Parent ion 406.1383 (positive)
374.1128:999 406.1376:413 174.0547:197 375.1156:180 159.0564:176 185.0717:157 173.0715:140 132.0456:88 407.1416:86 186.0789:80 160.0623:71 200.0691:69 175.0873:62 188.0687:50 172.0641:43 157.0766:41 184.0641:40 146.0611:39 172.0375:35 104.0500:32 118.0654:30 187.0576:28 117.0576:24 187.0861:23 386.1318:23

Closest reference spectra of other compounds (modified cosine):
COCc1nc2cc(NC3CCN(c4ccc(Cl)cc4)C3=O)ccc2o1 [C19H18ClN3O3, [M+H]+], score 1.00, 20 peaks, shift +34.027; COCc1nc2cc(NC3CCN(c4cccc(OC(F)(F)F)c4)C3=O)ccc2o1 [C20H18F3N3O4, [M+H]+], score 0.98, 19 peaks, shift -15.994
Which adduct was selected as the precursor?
[M+H]+
Determine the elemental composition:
C20H18F3N3O3
Molecule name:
3-{[2-(methoxymethyl)-1,3-benzoxazol-5-yl]amino}-1-[4-(trifluoromethyl)phenyl]pyrrolidin-2-one
Please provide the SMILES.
COCc1nc2cc(NC3CCN(c4ccc(C(F)(F)F)cc4)C3=O)ccc2o1
Which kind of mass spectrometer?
Bruker timsTOF Pro 2
CE:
stepped 20/40/60 eV
CCS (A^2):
202.8
